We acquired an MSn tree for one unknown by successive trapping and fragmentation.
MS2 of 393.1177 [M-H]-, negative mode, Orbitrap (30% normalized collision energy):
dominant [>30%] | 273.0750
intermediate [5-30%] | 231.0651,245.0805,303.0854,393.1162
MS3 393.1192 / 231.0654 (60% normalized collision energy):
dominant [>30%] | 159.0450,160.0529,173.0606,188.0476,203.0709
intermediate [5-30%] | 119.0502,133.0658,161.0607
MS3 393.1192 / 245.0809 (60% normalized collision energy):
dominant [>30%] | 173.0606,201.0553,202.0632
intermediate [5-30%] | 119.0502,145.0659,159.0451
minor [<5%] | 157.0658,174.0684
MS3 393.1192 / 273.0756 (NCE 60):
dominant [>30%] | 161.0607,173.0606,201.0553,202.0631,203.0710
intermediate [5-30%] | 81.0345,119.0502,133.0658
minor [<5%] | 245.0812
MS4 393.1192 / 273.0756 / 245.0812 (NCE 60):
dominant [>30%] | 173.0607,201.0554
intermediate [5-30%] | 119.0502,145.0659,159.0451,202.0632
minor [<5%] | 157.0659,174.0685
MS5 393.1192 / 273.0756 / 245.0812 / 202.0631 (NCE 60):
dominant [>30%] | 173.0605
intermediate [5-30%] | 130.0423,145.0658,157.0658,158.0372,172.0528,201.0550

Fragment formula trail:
C19H21O9-, minus C6H10O5 gives C13H11O4-
C19H21O9-, minus C5H8O5 gives C14H13O4-
C19H21O9-, minus C4H8O4 gives C15H13O5-, minus CO gives C14H13O4-, minus C2H3O gives C12H10O3-
{"formula": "C19H22O9", "name": "Aloeresin B", "smiles": "CC(=O)Cc1cc(=O)c2c(C)cc(O)c(C3OC(CO)C(O)C(O)C3O)c2o1"}
